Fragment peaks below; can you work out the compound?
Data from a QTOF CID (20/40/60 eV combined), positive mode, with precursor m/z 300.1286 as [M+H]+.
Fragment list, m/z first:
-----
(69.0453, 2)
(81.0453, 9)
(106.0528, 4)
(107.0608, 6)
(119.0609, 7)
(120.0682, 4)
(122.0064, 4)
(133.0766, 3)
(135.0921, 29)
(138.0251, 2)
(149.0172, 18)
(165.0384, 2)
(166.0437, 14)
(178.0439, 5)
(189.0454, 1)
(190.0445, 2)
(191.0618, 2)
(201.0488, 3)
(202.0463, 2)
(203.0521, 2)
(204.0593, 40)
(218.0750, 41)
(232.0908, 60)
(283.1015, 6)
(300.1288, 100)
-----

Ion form [M+H]+; neutral M computed as 300.1286 - 1.0073 = 299.1213.
Candidates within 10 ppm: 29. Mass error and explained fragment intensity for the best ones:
C12H18FN5OS -1.0 ppm, 95%
C15H17N5S +2.9 ppm, 97%
C14H19ClFN3O +4.2 ppm, 95%
C13H19FN3O2P +4.8 ppm, 94%
Fragment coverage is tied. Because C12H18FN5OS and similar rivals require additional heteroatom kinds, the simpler C15H17N5S is chosen (+2.9 ppm; RDBE 10).
Fragment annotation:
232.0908 C12H14N3S+, loss of C3H4N2
218.0750 C11H12N3S+, loss of C4H6N2
204.0593 C10H10N3S+, loss of C5H8N2
166.0437 C7H8N3S+, loss of C8H10N2
149.0172 C7H5N2S+, loss of C8H13N3
135.0921 C8H11N2+, loss of C7H7N3S
119.0609 C7H7N2+, loss of C8H11N3S
107.0608 C6H7N2+, loss of C9H11N3S
81.0453 C4H5N2+, loss of C11H13N3S
Substructures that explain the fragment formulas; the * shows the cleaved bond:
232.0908 *C1CCCCN1c1ncnc2scc(C)c12
204.0593 *CCCN(*)c1ncnc2scc(C)c12
166.0437 *N(*)c1ncnc2scc(C)c12
149.0172 *c1ncnc2scc(C)c12
The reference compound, Cc1csc2ncnc(N3CCCCC3c3ncc[nH]3)c12, has the formula C15H17N5S.
Note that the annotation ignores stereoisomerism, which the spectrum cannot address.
